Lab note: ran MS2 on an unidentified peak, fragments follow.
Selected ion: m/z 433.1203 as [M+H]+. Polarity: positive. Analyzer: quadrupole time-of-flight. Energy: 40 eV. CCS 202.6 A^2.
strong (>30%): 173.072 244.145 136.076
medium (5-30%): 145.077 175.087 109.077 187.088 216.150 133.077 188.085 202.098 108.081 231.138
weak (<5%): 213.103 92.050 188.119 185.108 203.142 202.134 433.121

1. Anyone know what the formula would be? C21H22Cl2N4O2
2. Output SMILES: CCCN(CC(=O)Nc1cc(Cl)ccc1Cl)Cc1cc(=O)n2cccc(C)c2n1
